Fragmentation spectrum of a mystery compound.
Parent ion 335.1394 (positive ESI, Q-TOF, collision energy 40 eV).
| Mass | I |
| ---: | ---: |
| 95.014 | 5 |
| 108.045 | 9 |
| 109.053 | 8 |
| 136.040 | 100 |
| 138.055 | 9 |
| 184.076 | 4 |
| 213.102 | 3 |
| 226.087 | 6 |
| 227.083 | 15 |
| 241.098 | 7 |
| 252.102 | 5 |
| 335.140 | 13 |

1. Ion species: [M+H]+
2. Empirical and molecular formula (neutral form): C20H18N2O3
3. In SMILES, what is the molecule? CN(C(=O)c1ccc(=O)n(C)c1)c1ccccc1Oc1ccccc1
